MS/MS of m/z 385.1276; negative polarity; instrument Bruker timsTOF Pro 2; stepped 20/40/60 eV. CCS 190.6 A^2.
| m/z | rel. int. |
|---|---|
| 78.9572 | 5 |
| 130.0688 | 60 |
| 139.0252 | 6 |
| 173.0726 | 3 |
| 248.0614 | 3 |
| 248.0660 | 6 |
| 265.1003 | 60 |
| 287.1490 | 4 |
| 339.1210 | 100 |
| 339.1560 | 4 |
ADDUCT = [M+HCOO]-
FORMULA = C16H24N2O2S2
SMILES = CC1CN(C(=O)NCCS(=O)Cc2ccccc2)CC(C)S1
NAME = 2,6-dimethyl-N-(2-phenylmethanesulfinylethyl)thiomorpholine-4-carboxamide
